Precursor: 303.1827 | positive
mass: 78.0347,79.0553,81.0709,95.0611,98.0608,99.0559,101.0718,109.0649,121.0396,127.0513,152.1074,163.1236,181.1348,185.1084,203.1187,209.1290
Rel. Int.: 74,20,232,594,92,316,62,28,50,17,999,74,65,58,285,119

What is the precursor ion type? [M+H]+. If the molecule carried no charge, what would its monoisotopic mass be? 302.1743. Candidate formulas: C9H22N10S (+1.5 ppm), C10H24F2N4O4 (-3.8 ppm), C16H22N4O2 (+3.8 ppm), C13H26N4O2S (-7.4 ppm); 18 CHNOPSFCl formulas within 10 ppm. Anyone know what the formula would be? C16H22N4O2. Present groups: amide, lactam, pyridine, piperazine. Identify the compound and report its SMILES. O=C1CN(C(=O)C2CCC(Nc3ccccn3)CC2)CCN1. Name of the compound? 4-[(1s,4s)-4-[(pyridin-2-yl)amino]cyclohexanecarbonyl]piperazin-2-one. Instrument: Bruker timsTOF Pro 2. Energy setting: 40 eV. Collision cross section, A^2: 173.6.
